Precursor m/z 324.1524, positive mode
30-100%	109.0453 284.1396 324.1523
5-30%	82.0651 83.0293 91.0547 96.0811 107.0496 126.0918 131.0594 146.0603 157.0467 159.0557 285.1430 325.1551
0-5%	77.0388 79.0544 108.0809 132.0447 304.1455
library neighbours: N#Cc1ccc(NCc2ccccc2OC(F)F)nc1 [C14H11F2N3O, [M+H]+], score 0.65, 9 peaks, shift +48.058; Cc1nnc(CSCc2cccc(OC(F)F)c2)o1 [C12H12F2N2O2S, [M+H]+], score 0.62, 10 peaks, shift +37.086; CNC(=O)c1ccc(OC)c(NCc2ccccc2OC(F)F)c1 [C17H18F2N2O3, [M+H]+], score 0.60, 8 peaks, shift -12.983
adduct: [M+H]+
formula: C16H19F2N3O2
fragments: 284.1396 C16H18N3O2+, 109.0453 C7H6F+, 82.0651 C5H8N+
smiles: CC1CNCC1Cc1nc(Cc2ccccc2OC(F)F)no1
instrument: Bruker timsTOF Pro 2
collision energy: stepped 20/40/60 eV
ccs: 167.5
